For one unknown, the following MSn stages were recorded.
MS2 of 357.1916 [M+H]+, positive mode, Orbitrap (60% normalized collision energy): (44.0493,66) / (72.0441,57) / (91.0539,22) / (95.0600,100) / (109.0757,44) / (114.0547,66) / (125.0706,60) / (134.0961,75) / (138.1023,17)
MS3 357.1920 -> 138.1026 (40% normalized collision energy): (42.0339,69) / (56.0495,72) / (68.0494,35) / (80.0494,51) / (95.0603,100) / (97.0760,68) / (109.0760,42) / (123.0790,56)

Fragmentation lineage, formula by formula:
C19H25N4O3+ -(C12H13NO3)-> C7H12N3+
Molecular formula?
C19H24N4O3
Which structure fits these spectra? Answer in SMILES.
N1(C)C(=O)COC(C(=O)Nc2ccc(C)c(CC)c2)C1c1cnn(C)c1
